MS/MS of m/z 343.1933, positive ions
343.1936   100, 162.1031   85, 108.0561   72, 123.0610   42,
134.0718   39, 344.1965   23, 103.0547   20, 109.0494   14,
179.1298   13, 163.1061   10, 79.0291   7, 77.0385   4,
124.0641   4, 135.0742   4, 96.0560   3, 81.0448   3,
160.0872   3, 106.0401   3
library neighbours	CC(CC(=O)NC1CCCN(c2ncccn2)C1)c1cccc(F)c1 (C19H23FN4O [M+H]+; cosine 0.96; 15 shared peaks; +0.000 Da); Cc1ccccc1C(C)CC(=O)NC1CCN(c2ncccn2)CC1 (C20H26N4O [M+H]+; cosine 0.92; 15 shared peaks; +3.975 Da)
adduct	[M+H]+
neutral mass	342.1856
candidate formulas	C19H23FN4O (+1.3 ppm), C13H25F3N4O3 (-5.4 ppm), C20H32Cl2 (-6.1 ppm), C21H26O4 (+8.5 ppm), C16H33ClFO2P (-8.9 ppm); 42 CHNOPSFCl formulas within 10 ppm
formula	C19H23FN4O
fragments	162.1031 C9H12N3+, 134.0718 C7H8N3+, 123.0610 C8H8F+, 108.0561 C5H6N3+, 103.0547 C8H7+
smiles	CC(CC(=O)NC1CCN(c2ncccn2)CC1)c1cccc(F)c1
instrument	Bruker timsTOF Pro 2
collision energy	stepped 20/40/60 eV
ccs	172.0
